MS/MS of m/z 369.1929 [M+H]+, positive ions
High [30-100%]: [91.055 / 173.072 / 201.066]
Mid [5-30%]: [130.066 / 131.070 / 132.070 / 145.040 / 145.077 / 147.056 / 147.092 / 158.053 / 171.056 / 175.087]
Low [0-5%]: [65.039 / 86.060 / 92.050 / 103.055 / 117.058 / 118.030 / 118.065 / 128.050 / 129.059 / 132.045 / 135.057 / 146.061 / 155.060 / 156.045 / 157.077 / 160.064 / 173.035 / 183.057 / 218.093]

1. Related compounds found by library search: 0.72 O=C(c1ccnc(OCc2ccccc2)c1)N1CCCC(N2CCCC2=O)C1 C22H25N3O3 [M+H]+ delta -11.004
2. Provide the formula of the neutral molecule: C20H24N4O3
3. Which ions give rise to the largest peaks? 201.066 C11H9N2O2+; 173.072 C10H9N2O+; 91.055 C7H7+
4. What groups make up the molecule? amide; tertiary amine; urea; benzene ring; morpholine
5. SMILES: NC(=O)Nc1cccc(NC(=O)CC2CN(Cc3ccccc3)CCO2)c1
6. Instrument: Bruker timsTOF Pro 2
7. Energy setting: 60 eV
8. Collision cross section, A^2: 181.2
